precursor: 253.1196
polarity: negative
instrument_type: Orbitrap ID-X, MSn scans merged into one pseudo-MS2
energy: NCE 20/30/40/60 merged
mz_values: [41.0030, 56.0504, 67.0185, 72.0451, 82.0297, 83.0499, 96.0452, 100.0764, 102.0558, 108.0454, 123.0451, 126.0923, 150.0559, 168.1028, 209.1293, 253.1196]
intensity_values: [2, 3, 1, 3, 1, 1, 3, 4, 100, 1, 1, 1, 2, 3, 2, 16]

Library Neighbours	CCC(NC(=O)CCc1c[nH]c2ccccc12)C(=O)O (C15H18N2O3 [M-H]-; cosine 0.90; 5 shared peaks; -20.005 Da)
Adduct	[M-H]-
Neutral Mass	254.1267
Formula	C12H18N2O4
Fragments	102.0558 C4H8NO2-; 100.0764 C5H10NO-; 96.0452 C5H6NO-
Smiles	Cc1noc(C)c1CCC(=O)N(C)C(C)C(=O)O
